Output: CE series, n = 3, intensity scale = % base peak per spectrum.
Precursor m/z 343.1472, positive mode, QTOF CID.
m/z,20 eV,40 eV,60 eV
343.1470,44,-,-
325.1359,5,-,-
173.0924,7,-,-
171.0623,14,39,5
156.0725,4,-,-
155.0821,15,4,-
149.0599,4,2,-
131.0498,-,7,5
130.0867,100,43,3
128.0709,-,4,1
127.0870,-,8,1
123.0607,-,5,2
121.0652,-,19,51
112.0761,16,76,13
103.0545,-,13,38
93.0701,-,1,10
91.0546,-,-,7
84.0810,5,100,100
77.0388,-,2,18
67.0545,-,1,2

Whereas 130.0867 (C6H12NO2+) is the most intense fragment under gentle conditions, 84.0810 (C5H10N+) prevails under harsh ones.
1. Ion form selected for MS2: [M+H]+
2. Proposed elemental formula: C16H20F2N2O4
3. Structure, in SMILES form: CC(NC(=O)N1CCCC(C(=O)O)C1)c1cccc(OC(F)F)c1
